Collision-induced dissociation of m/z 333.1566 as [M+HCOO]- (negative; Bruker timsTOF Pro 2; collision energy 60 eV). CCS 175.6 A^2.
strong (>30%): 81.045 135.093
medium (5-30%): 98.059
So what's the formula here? C15H20N4O2. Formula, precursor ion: C16H21N4O4-. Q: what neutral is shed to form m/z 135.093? C8H10N2O4. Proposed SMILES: Cn1nccc1C1OCCCC1C(=O)NCc1ccc[nH]1. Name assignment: (2R,3R)-2-(1-methyl-1H-pyrazol-5-yl)-N-[(1H-pyrrol-2-yl)methyl]oxane-3-carboxamide.
